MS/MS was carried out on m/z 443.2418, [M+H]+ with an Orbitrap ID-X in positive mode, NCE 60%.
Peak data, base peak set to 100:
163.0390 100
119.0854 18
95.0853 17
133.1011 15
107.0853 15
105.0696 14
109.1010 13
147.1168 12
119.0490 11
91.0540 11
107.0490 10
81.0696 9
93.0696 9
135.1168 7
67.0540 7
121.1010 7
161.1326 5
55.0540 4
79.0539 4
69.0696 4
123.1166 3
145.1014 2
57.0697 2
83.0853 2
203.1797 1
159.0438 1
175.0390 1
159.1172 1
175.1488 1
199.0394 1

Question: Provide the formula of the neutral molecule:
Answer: C26H34O6
Question: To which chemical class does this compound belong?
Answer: Phenylpropanoids and polyketides / Coumarins and derivatives
Question: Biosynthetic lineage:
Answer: Shikimates and Phenylpropanoids; Coumarins; Simple coumarins
Question: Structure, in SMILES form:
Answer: CC(=O)OC1CCC2(C)C(COc3ccc4ccc(=O)oc4c3)C(C)(O)CCC2C1(C)C
Question: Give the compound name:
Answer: 3-O-Acetylepisamarcandin
